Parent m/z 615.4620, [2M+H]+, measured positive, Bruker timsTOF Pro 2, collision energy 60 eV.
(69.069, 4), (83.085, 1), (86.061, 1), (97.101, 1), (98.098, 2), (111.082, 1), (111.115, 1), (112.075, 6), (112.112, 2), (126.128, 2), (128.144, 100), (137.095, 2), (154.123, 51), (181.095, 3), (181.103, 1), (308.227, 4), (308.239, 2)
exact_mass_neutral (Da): 307.2260. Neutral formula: C17H29N3O2. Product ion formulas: 154.123 C9H16NO+, 128.144 C8H18N+, 112.075 C6H10NO+, 69.069 C5H9+. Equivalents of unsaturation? 5. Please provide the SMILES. Cc1noc(C)c1CCCNC(=O)N1CCC(C)CC(C)C1.
